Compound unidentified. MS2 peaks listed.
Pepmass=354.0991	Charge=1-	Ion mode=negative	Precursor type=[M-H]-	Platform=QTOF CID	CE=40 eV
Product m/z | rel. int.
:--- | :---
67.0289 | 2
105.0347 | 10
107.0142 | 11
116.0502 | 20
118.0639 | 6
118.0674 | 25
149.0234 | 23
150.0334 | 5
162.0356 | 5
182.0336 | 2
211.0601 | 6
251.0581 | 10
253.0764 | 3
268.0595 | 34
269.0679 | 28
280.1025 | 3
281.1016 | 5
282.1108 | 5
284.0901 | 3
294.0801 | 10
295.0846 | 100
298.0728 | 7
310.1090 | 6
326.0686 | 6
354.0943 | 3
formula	C19H17NO6
groups	carboxylic acid; amide; methoxy; benzene ring
smiles	COc1cc(C(=O)N2CCc3cc(C(=O)O)ccc32)cc2c1OCCO2
